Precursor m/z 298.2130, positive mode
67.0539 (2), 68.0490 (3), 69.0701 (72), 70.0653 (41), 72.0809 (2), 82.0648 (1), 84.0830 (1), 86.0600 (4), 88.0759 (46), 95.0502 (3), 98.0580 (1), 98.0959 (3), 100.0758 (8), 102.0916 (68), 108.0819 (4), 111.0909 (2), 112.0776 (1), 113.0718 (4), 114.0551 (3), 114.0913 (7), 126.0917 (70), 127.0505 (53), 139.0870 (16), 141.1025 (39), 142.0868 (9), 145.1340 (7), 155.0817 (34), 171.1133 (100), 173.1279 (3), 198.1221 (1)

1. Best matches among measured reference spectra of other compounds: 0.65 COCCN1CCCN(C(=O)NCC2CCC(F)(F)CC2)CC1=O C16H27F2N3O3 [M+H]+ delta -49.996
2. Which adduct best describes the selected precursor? [M+H]+
3. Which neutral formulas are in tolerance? C8H27N9OS (-0.7 ppm), C15H27N3O3 (+1.6 ppm), C13H29F2N3S (+2.3 ppm), C8H24FN9O2 (+6.8 ppm), C15H27F4N (-7.5 ppm); 11 CHNOPSFCl formulas within 10 ppm
4. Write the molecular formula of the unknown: C15H27N3O3
5. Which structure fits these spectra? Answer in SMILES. COCCN1CCCN(C(=O)N(C)C2CCCC2)CC1=O
6. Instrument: Bruker timsTOF Pro 2
7. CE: 40 eV
8. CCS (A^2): 167.2
